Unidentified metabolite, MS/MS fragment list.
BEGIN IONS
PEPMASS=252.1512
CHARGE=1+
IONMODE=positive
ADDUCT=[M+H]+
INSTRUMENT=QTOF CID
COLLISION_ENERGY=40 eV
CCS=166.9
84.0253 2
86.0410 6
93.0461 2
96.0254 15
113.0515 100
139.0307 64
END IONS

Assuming [M+H]+, what neutral mass results? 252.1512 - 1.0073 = 251.1439 Da.
Note: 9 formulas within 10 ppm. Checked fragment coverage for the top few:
C13H18FN3O +2.1 ppm, 100%
C10H19F2N3O2 -2.4 ppm, 66%
C11H23FNO2P -4.5 ppm, 57%
C6H15F2N9 +8.3 ppm, 57%
Fragments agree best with C13H18FN3O, which has 6 rings plus double bonds and a +2.1 ppm error.
The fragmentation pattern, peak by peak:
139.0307 C6H4FN2O+, loss of C7H15N
113.0515 C5H6FN2+, loss of C8H13NO
96.0254 C5H3FN+, loss of C8H16N2O
What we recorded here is 1-cycloheptyl-3-(5-fluoropyridin-3-yl)urea, with formula C13H18FN3O and SMILES O=C(Nc1cncc(F)c1)NC1CCCCCC1.
